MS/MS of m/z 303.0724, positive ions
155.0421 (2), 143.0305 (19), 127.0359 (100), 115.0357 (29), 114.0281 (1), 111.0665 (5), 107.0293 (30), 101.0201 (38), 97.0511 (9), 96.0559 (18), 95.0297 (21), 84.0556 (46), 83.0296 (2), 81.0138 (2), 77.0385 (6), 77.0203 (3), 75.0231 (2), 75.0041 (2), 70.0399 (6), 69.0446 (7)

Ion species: [M+H]+
Neutral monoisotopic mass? 302.0649
Elemental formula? C11H12F2N4O2S
Top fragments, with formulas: 127.0359 C7H5F2+; 115.0357 C6H5F2+; 107.0293 C7H4F+; 95.0297 C6H4F+; 84.0556 C3H6N3+
Connectivity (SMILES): Cc1cc(S(=O)(=O)NCc2nncn2C)c(F)cc1F
MS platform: Bruker timsTOF Pro 2
CE: 60 eV
Collision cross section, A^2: 164.1
